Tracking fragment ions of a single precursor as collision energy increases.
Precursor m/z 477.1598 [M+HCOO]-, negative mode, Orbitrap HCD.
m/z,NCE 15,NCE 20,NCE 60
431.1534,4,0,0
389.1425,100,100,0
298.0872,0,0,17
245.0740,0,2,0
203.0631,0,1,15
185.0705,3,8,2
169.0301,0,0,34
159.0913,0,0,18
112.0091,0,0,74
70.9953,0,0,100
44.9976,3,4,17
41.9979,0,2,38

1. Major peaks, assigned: 389.1425 C22H21N4OS-; 159.0913 C10H11N2-; 112.0091 C4H4N2S-; 41.9979 CNO-
2. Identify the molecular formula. C24H24N4O2S
3. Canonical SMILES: c1cccc(CN(C(C)=O)c2nc(C)c(C(=O)NCCc3c[nH]c4ccccc34)s2)c1
